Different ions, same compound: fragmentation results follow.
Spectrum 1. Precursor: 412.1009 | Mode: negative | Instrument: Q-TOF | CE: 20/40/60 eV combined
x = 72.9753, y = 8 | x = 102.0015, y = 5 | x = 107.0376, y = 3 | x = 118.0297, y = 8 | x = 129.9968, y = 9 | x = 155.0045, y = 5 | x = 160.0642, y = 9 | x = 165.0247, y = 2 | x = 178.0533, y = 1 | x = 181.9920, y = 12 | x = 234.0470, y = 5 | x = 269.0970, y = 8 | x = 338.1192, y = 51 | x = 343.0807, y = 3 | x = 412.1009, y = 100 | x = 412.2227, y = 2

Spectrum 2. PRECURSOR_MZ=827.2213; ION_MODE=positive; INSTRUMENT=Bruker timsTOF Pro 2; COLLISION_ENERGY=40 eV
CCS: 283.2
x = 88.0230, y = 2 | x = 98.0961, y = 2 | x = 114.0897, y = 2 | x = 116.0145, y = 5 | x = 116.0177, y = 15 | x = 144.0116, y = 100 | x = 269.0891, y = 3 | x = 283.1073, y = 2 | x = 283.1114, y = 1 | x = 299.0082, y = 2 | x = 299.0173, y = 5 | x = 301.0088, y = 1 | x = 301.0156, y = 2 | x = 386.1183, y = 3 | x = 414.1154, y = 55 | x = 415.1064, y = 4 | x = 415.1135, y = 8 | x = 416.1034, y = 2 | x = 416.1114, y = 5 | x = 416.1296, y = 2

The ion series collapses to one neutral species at 413.1082 from 412.1009 as [M-H]-; 413.1070 from 827.2213 as [2M+H]+.
Predicted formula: C17H23N3O5S2
Assigned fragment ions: from the [M-H]- precursor, 338.1192 C15H20N3O4S-, 269.0970 C12H17N2O3S-, 181.9920 C7H4NO3S-, 160.0642 C9H8N2O-, 129.9968 C4H4NO2S-
Proposed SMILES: CC1CN(S(=O)(=O)c2ccc(NC(=O)CN3CSCC3=O)cc2)CC(C)O1
Best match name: N-{4-[(2,6-dimethylmorpholin-4-yl)sulfonyl]phenyl}-2-(4-oxo-1,3-thiazolidin-3-yl)acetamide
